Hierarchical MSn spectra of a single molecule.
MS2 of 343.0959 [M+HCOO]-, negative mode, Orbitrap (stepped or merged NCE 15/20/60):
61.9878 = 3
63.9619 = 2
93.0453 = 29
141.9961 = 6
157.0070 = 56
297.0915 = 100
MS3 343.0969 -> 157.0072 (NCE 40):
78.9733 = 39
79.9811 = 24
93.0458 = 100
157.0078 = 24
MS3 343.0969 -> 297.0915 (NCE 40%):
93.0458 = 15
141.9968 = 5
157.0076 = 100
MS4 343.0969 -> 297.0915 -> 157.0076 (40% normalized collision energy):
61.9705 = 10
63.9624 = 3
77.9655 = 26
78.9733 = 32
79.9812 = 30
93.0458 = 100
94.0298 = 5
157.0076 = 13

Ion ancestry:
C14H19N2O6S- -(C9H14O4)-> C5H5N2O2S-
C14H19N2O6S- -(CH2O2)-> C13H17N2O4S- -(C8H12O2)-> C5H5N2O2S-
Q: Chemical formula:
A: C13H18N2O4S
Q: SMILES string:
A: O=C(O)C1CCC(CNS(=O)(=O)c2cccnc2)CC1
